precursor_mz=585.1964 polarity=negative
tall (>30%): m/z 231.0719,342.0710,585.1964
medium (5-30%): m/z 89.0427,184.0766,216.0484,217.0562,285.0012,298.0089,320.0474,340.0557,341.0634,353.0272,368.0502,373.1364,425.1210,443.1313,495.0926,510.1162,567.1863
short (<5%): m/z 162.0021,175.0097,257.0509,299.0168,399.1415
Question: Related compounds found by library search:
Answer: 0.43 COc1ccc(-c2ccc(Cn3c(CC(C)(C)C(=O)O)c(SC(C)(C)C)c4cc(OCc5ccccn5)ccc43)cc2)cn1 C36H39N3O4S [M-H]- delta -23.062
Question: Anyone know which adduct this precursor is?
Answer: [M-H]-
Question: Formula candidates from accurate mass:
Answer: C23H37ClF2N4O7S (-0.5 ppm), C19H36F2N2O16 (+0.7 ppm), C22H26F4N10O5 (+2.2 ppm), C18H41Cl2FN8O4S2 (-2.8 ppm), C34H35ClN2O3S (-3.4 ppm); 355 CHNOPSFCl formulas within 5 ppm
Question: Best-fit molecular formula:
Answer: C34H35ClN2O3S
Question: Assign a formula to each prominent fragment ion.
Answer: 567.1863 C34H32ClN2O2S-, 495.0926 C29H20ClN2O2S-, 342.0710 C19H17ClNOS-, 340.0557 C19H15ClNOS-, 89.0427 C4H9S-
Question: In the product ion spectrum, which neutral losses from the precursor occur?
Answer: H2O (water) to 567.1863
Question: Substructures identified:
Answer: carboxylic acid; thioether; benzene ring; pyridine; indole; aryl chloride
Question: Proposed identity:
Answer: Quiflapon
Question: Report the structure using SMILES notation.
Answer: CC(C)(C)Sc1c(CC(C)(C)C(=O)O)n(Cc2ccc(Cl)cc2)c2ccc(OCc3ccc4ccccc4n3)cc12
Question: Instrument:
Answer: Orbitrap ID-X
Question: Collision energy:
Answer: merged NCE 20/30/60
